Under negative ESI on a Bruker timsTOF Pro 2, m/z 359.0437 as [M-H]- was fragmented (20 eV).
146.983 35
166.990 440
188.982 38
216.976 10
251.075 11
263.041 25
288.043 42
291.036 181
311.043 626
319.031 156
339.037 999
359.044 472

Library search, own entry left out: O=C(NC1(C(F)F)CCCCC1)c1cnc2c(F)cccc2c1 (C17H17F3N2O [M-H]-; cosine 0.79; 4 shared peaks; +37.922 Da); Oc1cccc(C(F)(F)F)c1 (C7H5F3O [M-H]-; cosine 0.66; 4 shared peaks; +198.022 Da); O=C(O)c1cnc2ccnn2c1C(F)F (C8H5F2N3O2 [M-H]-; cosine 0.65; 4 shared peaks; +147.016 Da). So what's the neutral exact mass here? 360.0504. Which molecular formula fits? C13H11F3N4O3S. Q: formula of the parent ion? C13H10F3N4O3S-. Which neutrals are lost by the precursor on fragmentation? FH (hydrogen fluoride) to 339.037. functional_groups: amide; methoxy; pyridine; thiazole; trifluoromethyl. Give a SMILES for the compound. COc1ncccc1CNC(=O)C(=O)Nc1nc(C(F)(F)F)cs1.
